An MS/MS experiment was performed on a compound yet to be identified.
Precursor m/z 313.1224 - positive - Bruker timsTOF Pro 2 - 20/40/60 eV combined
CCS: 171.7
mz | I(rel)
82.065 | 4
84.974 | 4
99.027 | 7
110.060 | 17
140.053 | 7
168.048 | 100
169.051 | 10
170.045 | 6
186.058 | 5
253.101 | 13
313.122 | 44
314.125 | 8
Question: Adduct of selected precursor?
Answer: [M+H]+
Question: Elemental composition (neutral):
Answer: C14H20N2O4S
Question: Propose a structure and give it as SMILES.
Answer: CC(C)Cc1nc(C(=O)N2CCOC(CC(=O)O)C2)cs1
